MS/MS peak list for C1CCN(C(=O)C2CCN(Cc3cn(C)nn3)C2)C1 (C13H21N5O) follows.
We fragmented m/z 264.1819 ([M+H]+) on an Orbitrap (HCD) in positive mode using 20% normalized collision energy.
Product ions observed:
68.0494 (3) / 72.0806 (3) / 97.0759 (27) / 98.0599 (18) / 122.0599 (2) / 140.1069 (51) / 165.1022 (28) / 169.1336 (5) / 181.1336 (14) / 195.1492 (11) / 205.1337 (6) / 236.1759 (18) / 264.1819 (100)
